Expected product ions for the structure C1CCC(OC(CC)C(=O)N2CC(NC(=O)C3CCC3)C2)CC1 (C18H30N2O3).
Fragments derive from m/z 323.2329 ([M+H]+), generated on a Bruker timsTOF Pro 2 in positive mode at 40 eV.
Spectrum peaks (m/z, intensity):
large: 160.0974; 155.1184; 83.0857; 241.1545
medium: 74.0600; 165.1027; 159.1134; 101.0718; 156.1023; 138.0917; 100.0755; 104.0710; 137.0714; 73.0759; 142.0868
Ion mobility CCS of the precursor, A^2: 187.6
